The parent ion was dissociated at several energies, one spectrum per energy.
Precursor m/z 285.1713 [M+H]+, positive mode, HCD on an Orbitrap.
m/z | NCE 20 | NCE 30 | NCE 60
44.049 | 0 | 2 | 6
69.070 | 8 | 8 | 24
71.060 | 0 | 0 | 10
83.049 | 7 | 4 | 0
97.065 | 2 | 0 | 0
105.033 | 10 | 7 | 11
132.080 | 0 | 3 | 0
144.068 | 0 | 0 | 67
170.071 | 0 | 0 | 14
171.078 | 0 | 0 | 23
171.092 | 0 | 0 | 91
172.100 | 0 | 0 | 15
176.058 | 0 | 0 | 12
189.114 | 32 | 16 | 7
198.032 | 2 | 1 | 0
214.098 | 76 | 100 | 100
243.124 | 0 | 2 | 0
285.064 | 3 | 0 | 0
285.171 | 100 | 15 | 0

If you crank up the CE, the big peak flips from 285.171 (C16H21N4O+) to 214.098 (C12H12N3O+).
{"fragments": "214.098 C12H12N3O+; 172.100 C11H12N2+; 171.092 C11H11N2+; 171.078 C10H9N3+; 170.071 C10H8N3+; 144.068 C9H8N2+; 71.060 C3H7N2+", "formula": "C16H20N4O", "smiles": "c1(-n2ccnc2)ccc(C(C)NC(=O)N2CCCC2)cc1"}
